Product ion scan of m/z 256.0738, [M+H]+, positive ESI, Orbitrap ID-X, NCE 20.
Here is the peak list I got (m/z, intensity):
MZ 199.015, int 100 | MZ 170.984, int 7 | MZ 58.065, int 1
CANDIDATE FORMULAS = C12H14ClNO3 (+1.2 ppm), C11H14NO4P (+1.9 ppm), C7H15Cl2N5O (+4.5 ppm); 13 CHNOPSFCl formulas within 5 ppm
FORMULA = C12H14ClNO3
FRAGMENTS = 199.015 C9H8ClO3+; 170.984 C7H4ClO3+
GROUPS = amide, phenol, benzene ring, aryl chloride
SMILES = CCOc1cc(C(=O)NC2CC2)cc(Cl)c1O
NAME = 3-chloro-N-cyclopropyl-5-ethoxy-4-hydroxybenzamide
